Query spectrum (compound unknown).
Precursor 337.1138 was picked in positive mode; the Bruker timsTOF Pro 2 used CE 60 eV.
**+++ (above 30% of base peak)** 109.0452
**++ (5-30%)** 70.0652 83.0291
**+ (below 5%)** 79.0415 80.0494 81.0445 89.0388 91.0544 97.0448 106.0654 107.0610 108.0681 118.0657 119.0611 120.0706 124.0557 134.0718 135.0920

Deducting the [M+H]+ adduct from the precursor gives 337.1138 - 1.0073 = 336.1065 Da.
Accurate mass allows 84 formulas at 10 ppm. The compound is C15H17FN4O2S (+2.7 ppm, 9 rings plus double bonds).
Annotated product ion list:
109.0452 C7H6F+, loss of C8H12N4O2S; fluorobenzyl
70.0652 C4H8N+, loss of C11H10FN3O2S; pyrrolinium (proline/pyrrolidine immonium)
Solution: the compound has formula C15H17FN4O2S and SMILES O=S(=O)(Cc1cccc(F)c1)Nc1ccc(C2CCCN2)nn1.
